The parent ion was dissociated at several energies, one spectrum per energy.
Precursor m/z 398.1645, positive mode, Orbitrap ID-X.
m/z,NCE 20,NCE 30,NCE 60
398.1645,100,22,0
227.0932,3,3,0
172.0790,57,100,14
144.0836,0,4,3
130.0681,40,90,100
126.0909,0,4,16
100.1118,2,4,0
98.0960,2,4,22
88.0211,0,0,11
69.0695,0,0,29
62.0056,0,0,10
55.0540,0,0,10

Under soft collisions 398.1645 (C20H24N5O2S+) leads; under hard collisions 130.0681 (C6H12NS+) leads.
Adduct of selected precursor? [M+H]+. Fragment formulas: 172.0790 C8H14NOS+; 130.0681 C6H12NS+; 126.0909 C7H12NO+; 98.0960 C6H12N+; 88.0211 C3H6NS+; 69.0695 C5H9+. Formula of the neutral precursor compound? C20H23N5O2S. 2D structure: COc1ccc(-c2nnc3ccc(SCC(=O)N4CCC(C)CC4)nn23)cc1.
